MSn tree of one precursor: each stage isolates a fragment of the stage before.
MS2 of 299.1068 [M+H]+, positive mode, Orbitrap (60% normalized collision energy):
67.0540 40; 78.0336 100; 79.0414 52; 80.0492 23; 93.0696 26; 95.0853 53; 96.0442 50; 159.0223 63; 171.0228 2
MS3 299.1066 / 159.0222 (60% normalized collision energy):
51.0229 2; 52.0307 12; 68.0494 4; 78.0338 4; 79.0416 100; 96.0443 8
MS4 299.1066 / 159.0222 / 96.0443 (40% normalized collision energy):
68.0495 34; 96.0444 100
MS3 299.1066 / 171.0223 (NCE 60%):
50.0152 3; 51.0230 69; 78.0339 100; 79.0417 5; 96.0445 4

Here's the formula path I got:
C13H19N2O4S+, minus C8H12O2 gives C5H7N2O2S+
C13H19N2O4S+, minus C7H12O2 gives C6H7N2O2S+
Predicted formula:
C13H18N2O4S
Any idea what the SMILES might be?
O=C(O)C1CCC(CNS(=O)(=O)c2cccnc2)CC1
